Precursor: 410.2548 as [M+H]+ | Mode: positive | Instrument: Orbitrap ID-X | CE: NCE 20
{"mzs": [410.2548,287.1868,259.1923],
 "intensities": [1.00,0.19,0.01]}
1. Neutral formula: C23H31N5O2
2. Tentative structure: COc1ccccc1NC(=O)C1CCN(c2cnc(N3CCCCCC3)nc2)CC1
3. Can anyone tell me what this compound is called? 1-[2-(AZEPAN-1-YL)PYRIMIDIN-5-YL]-N-(2-METHOXYPHENYL)PIPERIDINE-4-CARBOXAMIDE
